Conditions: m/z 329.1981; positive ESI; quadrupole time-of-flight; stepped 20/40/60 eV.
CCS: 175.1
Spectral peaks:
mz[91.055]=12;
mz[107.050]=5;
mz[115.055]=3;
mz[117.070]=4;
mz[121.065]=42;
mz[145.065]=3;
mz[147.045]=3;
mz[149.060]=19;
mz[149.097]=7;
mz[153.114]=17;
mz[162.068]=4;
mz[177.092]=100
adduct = [M+H]+
candidate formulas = C13H27F3N4S (-0.1 ppm), C12H30Cl2N6 (-0.2 ppm), C18H24N4O2 (+2.7 ppm), C11H29N4O5P (+10.0 ppm); 29 CHNOPSFCl formulas within 10 ppm
formula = C18H24N4O2
diagnostic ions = 91.055 = benzyl/tropylium
smiles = COc1ccc2c(c1)C(NCc1ccnc(N(C)C)n1)CCCO2
name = 4-{[(7-methoxy-2,3,4,5-tetrahydro-1-benzoxepin-5-yl)amino]methyl}-N,N-dimethylpyrimidin-2-amine
